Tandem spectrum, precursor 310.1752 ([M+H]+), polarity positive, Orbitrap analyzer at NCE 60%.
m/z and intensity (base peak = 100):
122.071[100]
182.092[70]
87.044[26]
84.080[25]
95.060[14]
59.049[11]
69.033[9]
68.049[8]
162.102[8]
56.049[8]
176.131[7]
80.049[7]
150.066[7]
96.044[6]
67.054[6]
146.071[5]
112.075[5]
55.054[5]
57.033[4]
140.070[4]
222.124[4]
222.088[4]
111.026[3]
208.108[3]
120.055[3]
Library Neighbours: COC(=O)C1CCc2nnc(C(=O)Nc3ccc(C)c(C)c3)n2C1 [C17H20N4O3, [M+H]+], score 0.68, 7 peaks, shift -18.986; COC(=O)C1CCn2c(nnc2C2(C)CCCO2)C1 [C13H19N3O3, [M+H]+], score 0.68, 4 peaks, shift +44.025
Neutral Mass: 309.1689
Candidate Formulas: C13H25F2N3OS (-2.3 ppm), C15H23N3O4 (-3.0 ppm), C14H26F2NO2P (+3.2 ppm), C15H29ClFNS (-4.5 ppm), C13H22F3N3O2 (+4.9 ppm); 9 CHNOPSFCl formulas within 5 ppm
Formula: C15H23N3O4
Precursor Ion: C15H24N3O4+
Groups: ester; methoxy
Name: methyl 3-[3-(propan-2-yloxy)oxolan-3-yl]-5H,6H,7H,8H-[1,2,4]triazolo[4,3-a]pyridine-7-carboxylate
Smiles: COC(=O)C1CCn2c(nnc2C2(OC(C)C)CCOC2)C1
